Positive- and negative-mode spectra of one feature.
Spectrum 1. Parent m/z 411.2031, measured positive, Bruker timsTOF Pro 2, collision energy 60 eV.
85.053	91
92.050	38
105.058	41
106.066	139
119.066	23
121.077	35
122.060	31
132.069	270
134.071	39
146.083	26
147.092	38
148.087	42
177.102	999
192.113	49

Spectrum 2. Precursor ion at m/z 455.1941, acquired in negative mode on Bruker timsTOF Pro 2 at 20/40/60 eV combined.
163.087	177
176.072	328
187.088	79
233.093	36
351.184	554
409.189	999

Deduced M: 410.1958 from 411.2031 as [M+H]+; 410.1959 from 455.1941 as [M+HCOO]-.
FORMULA	C22H26N4O4
FRAGMENTS	from the [M+H]+ precursor, 192.113 C10H14N3O+, 177.102 C10H13N2O+, 148.087 C8H10N3+, 132.069 C8H8N2+, 106.066 C7H8N+
SMILES	O=C(COc1cccc(N2CCCC2=O)c1)NCc1ccc(N2CCOCC2)nc1
NAME	N-{[6-(morpholin-4-yl)pyridin-3-yl]methyl}-2-[3-(2-oxopyrrolidin-1-yl)phenoxy]acetamide
